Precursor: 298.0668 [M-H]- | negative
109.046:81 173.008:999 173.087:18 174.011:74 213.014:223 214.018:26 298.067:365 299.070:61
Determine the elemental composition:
C12H14FN3O3S
Top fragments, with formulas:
173.008 C7H6FO2S-; 109.046 C7H6F-
Does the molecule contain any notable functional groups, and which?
sulfonamide, benzene ring, aryl fluoride
Structural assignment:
Cc1c(F)cccc1S(=O)(=O)Nc1noc(C(C)C)n1
Instrument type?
Bruker timsTOF Pro 2
Collision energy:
20 eV
Collision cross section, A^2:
164.7
